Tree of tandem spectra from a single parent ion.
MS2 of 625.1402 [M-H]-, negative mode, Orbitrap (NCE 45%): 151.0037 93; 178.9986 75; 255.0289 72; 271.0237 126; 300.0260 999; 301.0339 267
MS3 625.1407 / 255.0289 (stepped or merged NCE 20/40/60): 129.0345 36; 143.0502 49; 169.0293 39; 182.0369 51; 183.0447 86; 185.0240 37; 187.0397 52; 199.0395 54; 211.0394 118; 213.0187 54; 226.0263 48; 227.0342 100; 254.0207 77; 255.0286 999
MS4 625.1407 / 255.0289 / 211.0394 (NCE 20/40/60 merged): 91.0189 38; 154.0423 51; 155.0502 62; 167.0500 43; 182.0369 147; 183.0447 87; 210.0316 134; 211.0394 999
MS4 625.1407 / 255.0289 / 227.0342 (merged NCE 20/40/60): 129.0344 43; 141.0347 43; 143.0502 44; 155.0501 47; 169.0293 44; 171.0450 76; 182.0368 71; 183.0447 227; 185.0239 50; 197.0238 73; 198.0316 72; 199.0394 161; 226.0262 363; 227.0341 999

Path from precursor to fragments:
C27H29O17-, minus C13H22O12 gives C14H7O5-, minus CO2 gives C13H7O3-
C27H29O17-, minus C13H22O12 gives C14H7O5-, minus CO gives C13H7O4-
1. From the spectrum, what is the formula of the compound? C27H30O17
2. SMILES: O=c1c(OC2OC(CO)C(OC3OC(CO)C(O)C(O)C3O)C(O)C2O)c(-c2ccc(O)c(O)c2)oc2cc(O)cc(O)c12
3. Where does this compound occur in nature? Prunus persica, Prunus dulcis, among others
